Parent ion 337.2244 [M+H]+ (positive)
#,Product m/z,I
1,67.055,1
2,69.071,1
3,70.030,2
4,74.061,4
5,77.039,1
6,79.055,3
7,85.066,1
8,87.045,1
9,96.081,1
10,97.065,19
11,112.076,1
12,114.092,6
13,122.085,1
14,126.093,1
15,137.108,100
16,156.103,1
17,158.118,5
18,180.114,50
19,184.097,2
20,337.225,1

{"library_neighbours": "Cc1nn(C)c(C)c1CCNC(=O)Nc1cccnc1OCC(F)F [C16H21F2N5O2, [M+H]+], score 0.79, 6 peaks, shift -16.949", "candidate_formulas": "C10H28N10OS (+0.9 ppm), C16H33ClN2O3 (-2.5 ppm), C17H28N4O3 (+2.9 ppm), C14H30ClFN6 (-9.9 ppm); 18 CHNOPSFCl formulas within 10 ppm", "formula": "C17H28N4O3", "fragments": "180.114 C9H14N3O+, 158.118 C8H16NO2+, 137.108 C8H13N2+, 114.092 C6H12NO+, 97.065 C6H9O+, 79.055 C6H7+, 74.061 C3H8NO+", "groups": "urea; morpholine; pyrazole", "smiles": "C(=O)(NCCc1c(C)nn(C)c1C)N1CCOC2(CCCOC2)C1", "instrument": "Bruker timsTOF Pro 2", "collision_energy": "40 eV", "ccs": "169.2"}
